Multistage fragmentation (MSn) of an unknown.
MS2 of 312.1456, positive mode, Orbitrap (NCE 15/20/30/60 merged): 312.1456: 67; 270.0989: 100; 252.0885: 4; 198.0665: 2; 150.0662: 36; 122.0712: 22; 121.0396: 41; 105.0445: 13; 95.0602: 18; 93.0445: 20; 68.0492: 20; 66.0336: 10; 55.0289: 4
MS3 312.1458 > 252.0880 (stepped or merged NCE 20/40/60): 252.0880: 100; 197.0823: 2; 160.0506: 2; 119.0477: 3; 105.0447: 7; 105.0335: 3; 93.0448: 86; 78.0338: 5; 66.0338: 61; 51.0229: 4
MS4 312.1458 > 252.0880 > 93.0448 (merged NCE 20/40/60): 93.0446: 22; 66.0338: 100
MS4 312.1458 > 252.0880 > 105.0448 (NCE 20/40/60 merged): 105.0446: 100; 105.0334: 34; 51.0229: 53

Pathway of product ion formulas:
C16H18N5O2+ -(C3H8O)-> C13H10N5O+ -(C8H5N3O)-> C5H5N2+
C16H18N5O2+ -(C3H8O)-> C13H10N5O+ -(C7H5N3O)-> C6H5N2+
Precursor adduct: [M+H]+
What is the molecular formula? C16H17N5O2
Connectivity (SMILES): CC(C)n1nc(-c2ccco2)cc1NC(=O)Cc1cncnc1
